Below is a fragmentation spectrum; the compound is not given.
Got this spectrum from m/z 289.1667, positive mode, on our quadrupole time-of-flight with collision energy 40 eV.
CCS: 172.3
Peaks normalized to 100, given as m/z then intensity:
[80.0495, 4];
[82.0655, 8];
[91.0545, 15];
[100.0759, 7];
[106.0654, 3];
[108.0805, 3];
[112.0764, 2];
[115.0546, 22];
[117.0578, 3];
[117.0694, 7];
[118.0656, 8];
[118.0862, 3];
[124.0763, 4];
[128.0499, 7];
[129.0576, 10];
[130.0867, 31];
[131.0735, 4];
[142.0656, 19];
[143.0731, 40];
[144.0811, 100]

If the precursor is [M+H]+, then M = 289.1667 - 1.0073 = 288.1594 Da.
How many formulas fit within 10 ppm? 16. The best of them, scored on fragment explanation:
C12H21FN4O3 -1.2 ppm, 48%
C15H20N4O2 +2.8 ppm, 98%
C8H17FN10O +8.1 ppm, 89%
C15H20N4O2 is favoured by the fragmentation data (+2.8 ppm; RDBE 8).
Formulas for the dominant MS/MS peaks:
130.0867 C6H12NO2+, loss of C9H9N3
100.0759 C5H10NO+, loss of C10H11N3O
91.0545 C7H7+, loss of C8H14N4O2
82.0655 C5H8N+, loss of C10H13N3O2
80.0495 C5H6N+, loss of C10H15N3O2
The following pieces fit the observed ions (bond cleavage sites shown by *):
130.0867 *CN1CC(O)CC1CO
91.0545 *c1ccccc1C
The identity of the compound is Cc1ccccc1-n1cc(CN2CC(O)CC2CO)nn1, formula C15H20N4O2.
